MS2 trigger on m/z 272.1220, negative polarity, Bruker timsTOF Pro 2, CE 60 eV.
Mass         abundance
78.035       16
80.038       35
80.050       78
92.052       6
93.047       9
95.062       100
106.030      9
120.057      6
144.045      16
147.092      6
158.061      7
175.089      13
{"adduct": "[M-H]-", "formula": "C12H17F2N3O2", "fragments": "120.057 C6H6N3-; 106.030 C6H4NO-; 95.062 C5H7N2-; 80.050 C5H6N-; 80.038 C4H4N2-; 78.035 C5H4N-", "smiles": "CCc1cc(C(=O)N2CCC(F)(F)C(CO)C2)[nH]n1"}
